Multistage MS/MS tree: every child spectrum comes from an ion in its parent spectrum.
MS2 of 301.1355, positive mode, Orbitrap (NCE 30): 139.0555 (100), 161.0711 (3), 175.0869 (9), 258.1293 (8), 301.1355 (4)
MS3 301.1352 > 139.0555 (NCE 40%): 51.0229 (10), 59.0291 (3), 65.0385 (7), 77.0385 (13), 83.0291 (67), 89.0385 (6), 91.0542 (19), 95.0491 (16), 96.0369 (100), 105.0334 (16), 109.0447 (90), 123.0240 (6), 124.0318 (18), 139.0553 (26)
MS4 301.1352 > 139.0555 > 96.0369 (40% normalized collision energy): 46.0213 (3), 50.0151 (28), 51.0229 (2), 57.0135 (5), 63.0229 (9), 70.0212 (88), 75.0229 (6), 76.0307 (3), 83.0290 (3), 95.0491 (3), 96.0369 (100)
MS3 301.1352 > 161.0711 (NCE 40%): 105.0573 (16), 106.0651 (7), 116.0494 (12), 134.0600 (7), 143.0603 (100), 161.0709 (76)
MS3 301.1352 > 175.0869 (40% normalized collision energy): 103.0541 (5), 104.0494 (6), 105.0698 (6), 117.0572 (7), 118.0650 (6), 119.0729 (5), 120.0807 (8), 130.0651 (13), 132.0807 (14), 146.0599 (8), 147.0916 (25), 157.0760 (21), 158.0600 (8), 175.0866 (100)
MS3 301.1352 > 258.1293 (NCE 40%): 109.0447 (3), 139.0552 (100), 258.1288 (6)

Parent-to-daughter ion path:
C17H18FN2O2+ -(C9H10N2O)-> C8H8FO+ -(C2H3O)-> C6H5F+
C17H18FN2O2+ -(C8H9FO)-> C9H9N2O+
C17H18FN2O2+ -(C7H7FO)-> C10H11N2O+
C17H18FN2O2+ -(CHNO)-> C16H17FNO+
Name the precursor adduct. [M+H]+
Identify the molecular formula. C17H17FN2O2
Structure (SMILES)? COc1cccc(CNc2ccc3c(c2)C(=O)NCC3)c1F
